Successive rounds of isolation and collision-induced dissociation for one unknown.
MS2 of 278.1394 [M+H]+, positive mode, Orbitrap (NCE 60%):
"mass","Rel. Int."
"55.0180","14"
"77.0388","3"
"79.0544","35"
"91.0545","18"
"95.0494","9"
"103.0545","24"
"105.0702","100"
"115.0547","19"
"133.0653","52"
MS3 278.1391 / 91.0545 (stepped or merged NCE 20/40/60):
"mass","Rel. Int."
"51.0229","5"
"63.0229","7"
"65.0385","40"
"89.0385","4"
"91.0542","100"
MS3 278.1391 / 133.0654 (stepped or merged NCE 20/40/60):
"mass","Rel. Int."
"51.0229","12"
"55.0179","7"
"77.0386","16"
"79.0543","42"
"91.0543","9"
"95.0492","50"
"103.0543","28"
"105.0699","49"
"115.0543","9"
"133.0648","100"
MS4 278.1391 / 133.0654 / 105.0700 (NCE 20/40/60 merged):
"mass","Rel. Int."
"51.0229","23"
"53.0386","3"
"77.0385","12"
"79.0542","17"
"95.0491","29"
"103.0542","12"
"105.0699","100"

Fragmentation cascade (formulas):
C15H20NO4+, minus C8H13NO4 gives C7H7+
C15H20NO4+, minus C6H11NO3 gives C9H9O+, minus CO gives C8H9+
FORMULA	C15H19NO4
SMILES	CCc1ccccc1C(=O)N1CCC(OC)(C(=O)O)C1
NAME	1-(2-ethylbenzoyl)-3-methoxypyrrolidine-3-carboxylic acid
